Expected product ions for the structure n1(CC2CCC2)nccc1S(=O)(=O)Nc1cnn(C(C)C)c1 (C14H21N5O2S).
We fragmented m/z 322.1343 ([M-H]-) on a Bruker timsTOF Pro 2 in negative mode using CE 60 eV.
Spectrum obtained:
(65.015, 3) (67.031, 38) (80.051, 11) (105.046, 3)
(107.062, 36) (108.082, 100) (135.092, 15) (171.023, 18)
(199.055, 6) (251.050, 2) (252.057, 3) (264.057, 2)
Ion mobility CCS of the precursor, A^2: 175.7
